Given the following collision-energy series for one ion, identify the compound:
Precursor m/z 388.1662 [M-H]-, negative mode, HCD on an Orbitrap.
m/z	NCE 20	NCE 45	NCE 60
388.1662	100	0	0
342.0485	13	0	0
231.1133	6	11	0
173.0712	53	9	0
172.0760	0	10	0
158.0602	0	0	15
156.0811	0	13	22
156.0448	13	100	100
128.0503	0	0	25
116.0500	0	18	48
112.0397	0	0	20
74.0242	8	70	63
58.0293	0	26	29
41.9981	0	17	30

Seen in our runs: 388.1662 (C23H22N3O3-) tops the low-energy scan, 156.0448 (C10H6NO-) tops the high-energy scan.
Question: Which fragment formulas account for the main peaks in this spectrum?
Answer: 231.1133 C13H15N2O2-, 173.0712 C10H9N2O-, 158.0602 C10H8NO-, 156.0811 C11H10N-, 156.0448 C10H6NO-, 128.0503 C9H6N-, 116.0500 C8H6N-, 112.0397 C5H6NO2-
Question: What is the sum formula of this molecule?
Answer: C23H23N3O3
Question: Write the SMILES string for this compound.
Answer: O=C1COCC(CC2CN(C(=O)Cn3ccc4ccccc43)c3ccccc32)N1
